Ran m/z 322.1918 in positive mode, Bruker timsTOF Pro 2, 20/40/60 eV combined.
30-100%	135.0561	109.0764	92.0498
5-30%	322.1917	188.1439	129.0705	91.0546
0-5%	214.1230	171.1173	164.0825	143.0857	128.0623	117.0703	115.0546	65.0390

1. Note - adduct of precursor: [M+H]+
2. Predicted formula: C20H23N3O
3. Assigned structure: O=C(NCc1ccccn1)N1CC2CCCCC21c1ccccc1
